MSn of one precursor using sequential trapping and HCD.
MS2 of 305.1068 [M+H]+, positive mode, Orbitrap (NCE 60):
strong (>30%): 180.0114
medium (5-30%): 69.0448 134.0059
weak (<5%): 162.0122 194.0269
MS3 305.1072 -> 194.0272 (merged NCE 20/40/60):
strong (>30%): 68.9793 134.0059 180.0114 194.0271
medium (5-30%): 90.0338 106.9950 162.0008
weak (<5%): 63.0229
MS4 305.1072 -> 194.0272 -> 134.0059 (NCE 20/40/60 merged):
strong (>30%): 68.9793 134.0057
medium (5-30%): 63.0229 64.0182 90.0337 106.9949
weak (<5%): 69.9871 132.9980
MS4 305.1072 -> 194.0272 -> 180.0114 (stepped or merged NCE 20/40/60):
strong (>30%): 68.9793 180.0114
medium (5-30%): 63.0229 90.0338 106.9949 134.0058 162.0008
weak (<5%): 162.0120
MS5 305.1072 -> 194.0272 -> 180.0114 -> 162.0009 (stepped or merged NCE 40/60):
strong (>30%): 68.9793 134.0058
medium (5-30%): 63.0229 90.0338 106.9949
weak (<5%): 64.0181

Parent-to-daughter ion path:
C14H17N4O2S+ -(C5H9N3)-> C9H8NO2S+ -(C2H4O2)-> C7H4NS+
C14H17N4O2S+ -(C5H9N3)-> C9H8NO2S+ -(CH2)-> C8H6NO2S+ -(H2O)-> C8H4NOS+
Q: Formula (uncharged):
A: C14H16N4O2S
Q: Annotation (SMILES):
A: COC(=O)c1cc2cc(CNCCn3ccnc3)sc2[nH]1
